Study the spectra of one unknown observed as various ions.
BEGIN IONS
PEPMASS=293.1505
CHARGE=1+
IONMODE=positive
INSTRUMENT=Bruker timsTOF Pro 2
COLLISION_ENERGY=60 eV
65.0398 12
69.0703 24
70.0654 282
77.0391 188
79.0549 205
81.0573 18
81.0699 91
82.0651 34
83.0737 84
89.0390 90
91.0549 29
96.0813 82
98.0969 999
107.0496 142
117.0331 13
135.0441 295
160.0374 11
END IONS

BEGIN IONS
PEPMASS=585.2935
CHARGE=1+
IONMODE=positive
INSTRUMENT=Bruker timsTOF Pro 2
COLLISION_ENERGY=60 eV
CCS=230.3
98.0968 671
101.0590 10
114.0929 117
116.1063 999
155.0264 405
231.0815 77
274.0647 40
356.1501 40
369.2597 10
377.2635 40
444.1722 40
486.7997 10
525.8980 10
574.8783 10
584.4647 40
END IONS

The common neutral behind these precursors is 292.1432 from 293.1505 as [M+H]+; 292.1431 from 585.2935 as [2M+H]+.
Formula: C15H20N2O4
Fragments: from the [M+H]+ precursor, 135.0441 C8H7O2+, 98.0969 C6H12N+, 79.0549 C6H7+, 77.0391 C6H5+, 70.0654 C4H8N+
Smiles: CC1C(O)CCCN1C(=O)NCc1cccc(C(=O)O)c1
